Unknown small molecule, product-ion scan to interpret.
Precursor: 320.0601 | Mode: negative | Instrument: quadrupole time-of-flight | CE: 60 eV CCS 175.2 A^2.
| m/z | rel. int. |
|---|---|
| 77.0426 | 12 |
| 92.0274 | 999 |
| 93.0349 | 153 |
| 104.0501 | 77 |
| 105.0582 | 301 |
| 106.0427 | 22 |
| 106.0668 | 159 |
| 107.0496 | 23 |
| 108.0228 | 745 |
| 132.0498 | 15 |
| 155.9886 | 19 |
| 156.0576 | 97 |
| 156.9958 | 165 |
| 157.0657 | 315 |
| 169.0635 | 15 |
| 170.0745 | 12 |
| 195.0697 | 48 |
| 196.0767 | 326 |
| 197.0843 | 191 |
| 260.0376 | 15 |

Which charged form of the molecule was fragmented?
[M-H]-
Neutral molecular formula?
C15H15NO5S
Enter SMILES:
COc1ccc(S(=O)(=O)Nc2ccc(C(=O)O)c(C)c2)cc1
